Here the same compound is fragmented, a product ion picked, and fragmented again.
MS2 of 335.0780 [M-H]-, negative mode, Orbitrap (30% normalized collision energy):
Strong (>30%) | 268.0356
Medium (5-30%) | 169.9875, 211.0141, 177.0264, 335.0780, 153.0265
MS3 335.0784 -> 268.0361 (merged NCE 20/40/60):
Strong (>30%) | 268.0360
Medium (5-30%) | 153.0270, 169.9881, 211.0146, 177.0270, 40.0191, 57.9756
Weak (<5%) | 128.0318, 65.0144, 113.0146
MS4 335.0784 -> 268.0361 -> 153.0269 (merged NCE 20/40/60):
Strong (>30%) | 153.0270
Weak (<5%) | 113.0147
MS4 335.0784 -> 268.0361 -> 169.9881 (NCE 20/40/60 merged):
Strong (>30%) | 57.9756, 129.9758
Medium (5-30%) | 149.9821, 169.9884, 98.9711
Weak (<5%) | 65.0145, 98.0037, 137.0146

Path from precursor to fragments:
C15H13F2N4OS- -(C4H5N)-> C11H8F2N3OS-
FORMULA	C15H14F2N4OS
SMILES	CC(C#N)CN(C)C(=O)c1csc(Nc2cc(F)cc(F)c2)n1
